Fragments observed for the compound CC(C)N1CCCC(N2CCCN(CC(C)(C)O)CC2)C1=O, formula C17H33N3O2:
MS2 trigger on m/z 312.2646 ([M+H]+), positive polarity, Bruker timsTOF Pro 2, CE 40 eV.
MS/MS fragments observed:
    98.097 -> I=17 <C6H12N+>
    100.112 -> I=13 <C6H14N+>
    110.097 -> I=26 <C7H12N+>
    111.092 -> I=16 <C6H11N2+>
    112.112 -> I=100 <C7H14N+>
    130.123 -> I=28 <C7H16NO+>
    153.139 -> I=12 <C9H17N2+>
    154.147 -> I=20 <C9H18N2+>
    169.170 -> I=14 <C10H21N2+>
    183.150 -> I=15 <C10H19N2O+>
    197.165 -> I=22 <C11H21N2O+>
    312.264 -> I=17 <C17H34N3O2+>
